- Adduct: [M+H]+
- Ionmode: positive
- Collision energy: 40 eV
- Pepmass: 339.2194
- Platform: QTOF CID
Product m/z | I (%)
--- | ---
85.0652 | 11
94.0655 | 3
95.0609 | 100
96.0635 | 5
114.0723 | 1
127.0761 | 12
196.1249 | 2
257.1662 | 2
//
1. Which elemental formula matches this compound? C17H27FN4O2
2. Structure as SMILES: COCCC1(C(=O)NCC2CC(F)CN2Cc2nccn2C)CC1
